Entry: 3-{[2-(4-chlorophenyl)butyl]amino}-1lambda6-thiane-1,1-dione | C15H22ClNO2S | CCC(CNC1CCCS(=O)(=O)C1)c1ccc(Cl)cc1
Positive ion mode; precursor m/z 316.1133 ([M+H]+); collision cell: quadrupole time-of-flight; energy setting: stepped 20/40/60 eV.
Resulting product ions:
low abundance [up to 5%]	99.0003,133.0321 [C5H9O2S+],167.0627 [C10H12Cl+]
less abundant [5 to 30%]	89.0393 [C7H5+],150.0589 [C5H12NO2S+]
abundant [over 30%]	125.0157 [C7H6Cl+],316.1137 [C15H23ClNO2S+]
Ion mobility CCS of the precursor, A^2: 173.8
